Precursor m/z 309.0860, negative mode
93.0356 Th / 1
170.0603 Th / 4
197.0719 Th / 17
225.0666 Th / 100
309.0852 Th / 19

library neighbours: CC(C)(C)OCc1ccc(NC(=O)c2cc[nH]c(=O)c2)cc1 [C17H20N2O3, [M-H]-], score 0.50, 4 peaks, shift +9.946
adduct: [M-H]-
formula: C15H13F3N2O2
name: 3,3,3-trifluoro-N-[(6-phenoxypyridin-3-yl)methyl]propanamide
smiles: O=C(CC(F)(F)F)NCc1ccc(Oc2ccccc2)nc1
instrument: Bruker timsTOF Pro 2
collision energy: 20 eV
ccs: 174.0
